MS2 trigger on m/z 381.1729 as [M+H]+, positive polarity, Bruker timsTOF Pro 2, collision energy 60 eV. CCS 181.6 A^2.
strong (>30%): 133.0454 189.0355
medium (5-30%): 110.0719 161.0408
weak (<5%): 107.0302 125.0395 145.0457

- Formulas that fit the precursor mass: C21H21FN4O2 (+2.0 ppm), C11H28ClF2N6O2P (-3.1 ppm), C15H23F3N4O4 (-4.0 ppm); 94 CHNOPSFCl formulas within 10 ppm
- Anyone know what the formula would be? C21H21FN4O2
- Identify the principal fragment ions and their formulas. 189.0355 C11H6FO2+, 161.0408 C10H6FO+, 133.0454 C9H6F+
- Best-matching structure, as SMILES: CN(c1cccnn1)C1CCN(C(=O)c2occc2-c2ccc(F)cc2)CC1
